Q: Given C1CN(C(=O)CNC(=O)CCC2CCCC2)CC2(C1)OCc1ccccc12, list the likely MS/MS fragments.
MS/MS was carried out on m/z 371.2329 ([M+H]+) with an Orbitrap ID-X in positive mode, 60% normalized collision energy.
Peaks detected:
<peaks>
172.112   100
144.081   51
79.054   18
107.085   15
95.060   14
170.097   12
129.070   10
190.123   9
</peaks>
